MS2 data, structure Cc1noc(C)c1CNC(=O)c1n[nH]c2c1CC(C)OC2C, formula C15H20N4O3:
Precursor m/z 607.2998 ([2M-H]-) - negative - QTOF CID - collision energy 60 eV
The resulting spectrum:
107.0610 4
150.0666 63
194.0933 100
259.1215 15
303.1468 80
